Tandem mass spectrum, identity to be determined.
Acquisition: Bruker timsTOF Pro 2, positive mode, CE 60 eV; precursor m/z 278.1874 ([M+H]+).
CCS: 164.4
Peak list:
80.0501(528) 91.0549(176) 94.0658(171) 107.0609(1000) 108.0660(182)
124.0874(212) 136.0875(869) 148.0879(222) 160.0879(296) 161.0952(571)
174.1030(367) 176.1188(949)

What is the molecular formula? C15H23N3O2. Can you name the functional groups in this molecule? alcohol; pyrrolidine; pyrimidine. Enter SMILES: Cc1cnc(N2CCCC2C2COCCC2O)nc1C.
